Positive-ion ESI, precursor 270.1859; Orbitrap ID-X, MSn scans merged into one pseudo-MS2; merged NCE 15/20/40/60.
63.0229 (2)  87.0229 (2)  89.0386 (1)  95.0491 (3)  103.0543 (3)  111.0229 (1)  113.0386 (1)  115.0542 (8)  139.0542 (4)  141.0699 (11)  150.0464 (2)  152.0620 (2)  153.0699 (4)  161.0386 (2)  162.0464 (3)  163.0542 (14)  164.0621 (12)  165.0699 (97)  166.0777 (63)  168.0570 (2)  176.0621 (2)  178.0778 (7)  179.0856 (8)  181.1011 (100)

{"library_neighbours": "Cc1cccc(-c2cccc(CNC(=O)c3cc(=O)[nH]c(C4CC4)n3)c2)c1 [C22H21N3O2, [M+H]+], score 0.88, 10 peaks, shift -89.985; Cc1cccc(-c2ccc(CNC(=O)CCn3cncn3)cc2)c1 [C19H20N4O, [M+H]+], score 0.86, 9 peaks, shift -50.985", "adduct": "[M+H]+", "neutral_mass": "269.1780", "candidate_formulas": "C10H25ClFN5 (+1.4 ppm), C15H24FNO2 (-1.8 ppm), C18H23NO (+2.4 ppm), C8H24FN7S (-4.3 ppm); 5 CHNOPSFCl formulas within 5 ppm", "formula": "C18H23NO", "fragments": "181.1011 C14H13+, 166.0777 C13H10+, 165.0699 C13H9+", "smiles": "Cc1ccccc1C(OCCN(C)C)c1ccccc1", "name": "Lopac-O-3752"}
